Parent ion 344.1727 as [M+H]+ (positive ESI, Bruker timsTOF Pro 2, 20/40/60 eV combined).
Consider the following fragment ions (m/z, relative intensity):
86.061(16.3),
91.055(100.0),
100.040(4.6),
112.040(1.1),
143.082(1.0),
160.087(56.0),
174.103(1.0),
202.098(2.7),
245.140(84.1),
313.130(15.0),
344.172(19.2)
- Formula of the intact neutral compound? C17H21N5O3
- Key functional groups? amide, benzene ring, morpholine
- Proposed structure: CNC(=O)CC(=O)N1CCOCC1c1ncnn1Cc1ccccc1
